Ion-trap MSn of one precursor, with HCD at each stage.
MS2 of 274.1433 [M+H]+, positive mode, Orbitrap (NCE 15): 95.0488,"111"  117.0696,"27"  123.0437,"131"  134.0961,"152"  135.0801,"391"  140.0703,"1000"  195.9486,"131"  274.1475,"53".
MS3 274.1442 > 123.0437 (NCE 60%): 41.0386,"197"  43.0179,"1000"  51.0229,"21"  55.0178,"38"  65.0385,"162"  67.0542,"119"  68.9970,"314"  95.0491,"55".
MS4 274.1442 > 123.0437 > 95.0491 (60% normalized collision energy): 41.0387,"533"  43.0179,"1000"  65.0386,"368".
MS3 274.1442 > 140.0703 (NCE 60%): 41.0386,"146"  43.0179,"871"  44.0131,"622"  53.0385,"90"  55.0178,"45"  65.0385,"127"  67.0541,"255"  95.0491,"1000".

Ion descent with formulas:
C16H20NO3+ -(C9H13NO)-> C7H7O2+ -(CO)-> C6H7O+
C16H20NO3+ -(C9H10O)-> C7H10NO2+
- what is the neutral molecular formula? C16H19NO3
- Annotation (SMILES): Cc1ccc(CC(=O)NC(CO)c2ccccc2C)o1
